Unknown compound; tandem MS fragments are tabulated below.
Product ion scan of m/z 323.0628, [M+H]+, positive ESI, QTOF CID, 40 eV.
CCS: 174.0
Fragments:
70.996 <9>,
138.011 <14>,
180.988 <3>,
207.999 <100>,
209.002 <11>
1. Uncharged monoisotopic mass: 322.0543
2. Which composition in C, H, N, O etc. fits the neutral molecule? C15H15ClN2O2S
3. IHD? 9
4. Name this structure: (2R)-1-{[2-(4-chlorophenyl)-1,3-thiazol-4-yl]methyl}pyrrolidine-2-carboxylic acid
5. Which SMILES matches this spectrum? O=C(O)C1CCCN1Cc1csc(-c2ccc(Cl)cc2)n1
